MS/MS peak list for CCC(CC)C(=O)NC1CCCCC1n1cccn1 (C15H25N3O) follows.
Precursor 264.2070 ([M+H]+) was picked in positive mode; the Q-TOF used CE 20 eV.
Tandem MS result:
|MZ|Intensity|
|---|---|
|71.0860|5|
|98.0966|21|
|116.1074|16|
|149.1078|9|
|166.1345|29|
|196.1702|100|
|246.1963|3|
|264.2078|37|
Collision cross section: 160.5
